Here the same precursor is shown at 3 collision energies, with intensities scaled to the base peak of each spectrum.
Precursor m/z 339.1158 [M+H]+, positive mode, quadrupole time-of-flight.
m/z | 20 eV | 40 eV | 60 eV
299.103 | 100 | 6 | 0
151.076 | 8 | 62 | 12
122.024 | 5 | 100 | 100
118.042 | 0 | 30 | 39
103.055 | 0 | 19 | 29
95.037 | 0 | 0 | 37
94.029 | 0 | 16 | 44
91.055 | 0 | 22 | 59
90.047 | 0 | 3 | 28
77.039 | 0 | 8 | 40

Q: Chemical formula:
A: C16H16F2N2O4
Q: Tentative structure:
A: COc1cc(CCNC(=O)c2ccc(=O)[nH]c2)ccc1OC(F)F
